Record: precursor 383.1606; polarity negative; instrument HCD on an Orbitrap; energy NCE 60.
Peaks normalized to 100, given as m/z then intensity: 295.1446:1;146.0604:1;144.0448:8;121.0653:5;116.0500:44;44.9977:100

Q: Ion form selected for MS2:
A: [M+HCOO]-
Q: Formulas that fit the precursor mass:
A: C17H26ClF3O (-0.1 ppm), C14H23N6O2P (+1.1 ppm), C20H22N2O3 (-1.9 ppm), C15H22F4N2O2 (+1.9 ppm), C15H31ClN2S2 (+2.0 ppm); 23 CHNOPSFCl formulas within 5 ppm
Q: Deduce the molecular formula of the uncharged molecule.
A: C20H22N2O3
Q: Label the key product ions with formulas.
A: 144.0448 C9H6NO-; 121.0653 C8H9O-; 116.0500 C8H6N-
Q: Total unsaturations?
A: 11
Q: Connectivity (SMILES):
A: N1(C(C)=O)c2ccccc2CC1C(=O)NCc1cc(C)cc(OC)c1
Q: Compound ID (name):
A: (2S)-1-acetyl-N-[(3-methoxy-5-methylphenyl)methyl]-2,3-dihydro-1H-indole-2-carboxamide
